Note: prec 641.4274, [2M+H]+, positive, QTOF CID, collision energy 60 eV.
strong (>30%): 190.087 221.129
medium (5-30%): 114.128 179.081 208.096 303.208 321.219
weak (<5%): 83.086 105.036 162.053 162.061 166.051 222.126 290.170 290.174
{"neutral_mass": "320.2100", "formula": "C18H28N2O3", "smiles": "CC(C)(C)C(CO)N(C)C(=O)c1ccc(C(=O)NC(C)C)cc1"}
